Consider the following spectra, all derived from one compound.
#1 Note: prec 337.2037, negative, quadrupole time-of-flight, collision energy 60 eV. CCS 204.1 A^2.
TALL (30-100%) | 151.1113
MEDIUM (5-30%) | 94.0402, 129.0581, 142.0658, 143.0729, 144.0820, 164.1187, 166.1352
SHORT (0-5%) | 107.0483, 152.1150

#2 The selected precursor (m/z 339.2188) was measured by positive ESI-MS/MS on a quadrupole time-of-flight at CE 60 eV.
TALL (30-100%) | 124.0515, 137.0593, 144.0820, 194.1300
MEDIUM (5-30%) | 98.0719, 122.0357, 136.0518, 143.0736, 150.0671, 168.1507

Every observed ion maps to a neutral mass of 338.2110 from 337.2037 as [M-H]-, 338.2115 from 339.2188 as [M+H]+.
Formula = C20H26N4O
Fragments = from the [M+H]+ precursor, 194.1300 C10H16N3O+, 144.0820 C10H10N+, 137.0593 C6H7N3O+, 136.0518 C6H6N3O+, 124.0515 C5H6N3O+
Smiles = Cc1cccc2[nH]cc(CC(=O)Nc3cc(CCC(C)C)nn3C)c12
Name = 2-(4-methyl-1H-indol-3-yl)-N-[1-methyl-3-(3-methylbutyl)-1H-pyrazol-5-yl]acetamide
